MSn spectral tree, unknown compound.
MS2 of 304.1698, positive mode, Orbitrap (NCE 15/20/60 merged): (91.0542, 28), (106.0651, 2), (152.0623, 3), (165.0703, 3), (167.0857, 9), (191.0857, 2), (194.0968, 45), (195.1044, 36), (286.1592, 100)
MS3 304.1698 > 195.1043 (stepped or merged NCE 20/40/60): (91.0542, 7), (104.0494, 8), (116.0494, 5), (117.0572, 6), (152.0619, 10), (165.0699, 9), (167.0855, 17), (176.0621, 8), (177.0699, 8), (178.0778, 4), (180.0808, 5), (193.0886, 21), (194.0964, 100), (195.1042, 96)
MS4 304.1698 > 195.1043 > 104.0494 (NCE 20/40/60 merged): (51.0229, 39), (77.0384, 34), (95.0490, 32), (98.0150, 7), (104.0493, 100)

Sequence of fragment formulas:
C21H22NO+ -(C7H9O)-> C14H13N+ -(C7H7)-> C7H6N+
Adduct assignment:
[M+H]+
Provide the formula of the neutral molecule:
C21H21NO
Which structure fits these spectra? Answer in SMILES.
c1ccccc1C(O)(c1ccccc1)C(N)Cc1ccccc1
